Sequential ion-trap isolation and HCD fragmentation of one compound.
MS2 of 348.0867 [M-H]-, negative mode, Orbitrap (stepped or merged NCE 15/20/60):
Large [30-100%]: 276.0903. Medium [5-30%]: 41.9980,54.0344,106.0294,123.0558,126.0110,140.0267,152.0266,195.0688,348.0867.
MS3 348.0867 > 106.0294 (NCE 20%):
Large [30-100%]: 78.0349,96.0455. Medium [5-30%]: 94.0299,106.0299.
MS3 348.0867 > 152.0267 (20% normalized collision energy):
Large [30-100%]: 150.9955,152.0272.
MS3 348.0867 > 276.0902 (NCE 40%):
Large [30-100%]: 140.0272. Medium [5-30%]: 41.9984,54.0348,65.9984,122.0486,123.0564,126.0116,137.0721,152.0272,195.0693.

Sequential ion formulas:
C15H15ClN5O3- -(C7H8N4O3)-> C8H7ClN-
{"formula": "C15H16ClN5O3", "smiles": "O=C(O)Cn1cc(C(=O)N2CCN(c3cccc(Cl)c3)CC2)nn1"}
